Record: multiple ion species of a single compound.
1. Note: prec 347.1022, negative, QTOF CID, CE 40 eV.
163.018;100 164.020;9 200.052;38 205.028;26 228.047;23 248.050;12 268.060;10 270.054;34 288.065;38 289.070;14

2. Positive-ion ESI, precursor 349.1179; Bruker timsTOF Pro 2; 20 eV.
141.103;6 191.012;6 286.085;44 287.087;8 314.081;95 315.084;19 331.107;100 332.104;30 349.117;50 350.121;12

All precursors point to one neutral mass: 348.1095 from 347.1022 as [M-H]-; 348.1106 from 349.1179 as [M+H]+.
Which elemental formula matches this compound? C15H16F4N2O3. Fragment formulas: from the [M+H]+ precursor, 331.107 C15H15F4N2O2+; 314.081 C15H12F4NO2+; 286.085 C14H12F4NO+; 191.012 C8H3F4O+; 141.103 C7H13N2O+. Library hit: 2-{1-[3-fluoro-5-(trifluoromethyl)benzoyl]-3-hydroxypiperidin-3-yl}acetamide. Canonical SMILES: NC(=O)CC1(O)CCCN(C(=O)c2cc(F)cc(C(F)(F)F)c2)C1.
